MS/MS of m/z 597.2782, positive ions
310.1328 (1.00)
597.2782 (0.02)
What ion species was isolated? [2M+Na]+. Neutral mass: 287.1434. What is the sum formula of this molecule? C16H18FN3O. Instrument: Bruker timsTOF Pro 2. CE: 20/40/60 eV combined. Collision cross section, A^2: 233.3.
